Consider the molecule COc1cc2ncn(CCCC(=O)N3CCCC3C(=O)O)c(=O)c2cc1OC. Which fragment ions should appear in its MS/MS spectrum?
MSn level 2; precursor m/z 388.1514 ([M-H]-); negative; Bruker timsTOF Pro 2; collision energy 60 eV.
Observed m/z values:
114.056   1.00 C5H8NO2-
147.020   0.35
161.034   0.07 C8H5N2O2-
175.015   0.74
189.031   0.23 C9H5N2O3-
190.038   0.47
205.059   0.03
Ion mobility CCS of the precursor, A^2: 200.2
